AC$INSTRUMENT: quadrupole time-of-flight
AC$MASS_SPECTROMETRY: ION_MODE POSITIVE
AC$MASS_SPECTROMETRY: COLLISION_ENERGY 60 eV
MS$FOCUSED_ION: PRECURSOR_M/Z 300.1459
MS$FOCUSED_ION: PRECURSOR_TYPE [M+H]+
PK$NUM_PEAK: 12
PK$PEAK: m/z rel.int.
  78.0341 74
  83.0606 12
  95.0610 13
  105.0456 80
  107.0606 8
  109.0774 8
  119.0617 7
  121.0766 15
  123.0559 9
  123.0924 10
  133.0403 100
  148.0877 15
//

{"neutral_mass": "299.1382", "precursor_ion": "C15H18N5O2+", "fragments": "148.0877 C8H10N3+; 133.0403 C7H5N2O+; 123.0924 C7H11N2+; 121.0766 C7H9N2+; 105.0456 C6H5N2+; 95.0610 C5H7N2+; 83.0606 C4H7N2+; 78.0341 C5H4N+", "formula": "C15H17N5O2", "smiles": "Cn1cc(C#N)cc1C(=O)NC1CCOC1c1nccn1C"}
